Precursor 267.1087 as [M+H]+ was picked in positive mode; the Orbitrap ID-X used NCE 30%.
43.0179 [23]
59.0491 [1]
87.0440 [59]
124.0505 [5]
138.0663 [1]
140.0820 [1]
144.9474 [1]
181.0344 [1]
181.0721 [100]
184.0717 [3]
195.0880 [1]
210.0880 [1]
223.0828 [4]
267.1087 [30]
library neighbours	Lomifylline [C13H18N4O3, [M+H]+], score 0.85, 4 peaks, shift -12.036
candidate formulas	C11H14N4O4 (-0.3 ppm), C9H16F2N4OS (+0.5 ppm), C13H21Cl2F (+3.7 ppm), C6H14F4N4O3 (+4.6 ppm), C8H15FN4O5 (-4.6 ppm); 9 CHNOPSFCl formulas within 5 ppm
formula	C11H14N4O4
class	Organoheterocyclic compounds > Imidazopyrimidines > Purines and purine derivatives
smiles	Cn1c(=O)c2c(ncn2CC2OCCO2)n(C)c1=O
name	Doxofylline
